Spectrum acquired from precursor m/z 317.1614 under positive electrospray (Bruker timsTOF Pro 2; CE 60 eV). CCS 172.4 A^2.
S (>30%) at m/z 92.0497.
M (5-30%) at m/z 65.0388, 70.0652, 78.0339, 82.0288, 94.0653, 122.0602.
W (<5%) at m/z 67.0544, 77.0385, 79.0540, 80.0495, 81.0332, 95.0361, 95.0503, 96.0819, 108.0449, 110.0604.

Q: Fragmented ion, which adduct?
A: [M+H]+
Q: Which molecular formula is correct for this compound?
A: C16H20N4O3
Q: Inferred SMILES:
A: COc1ncccc1CNC(=O)N1CCCC1c1cc(C)no1
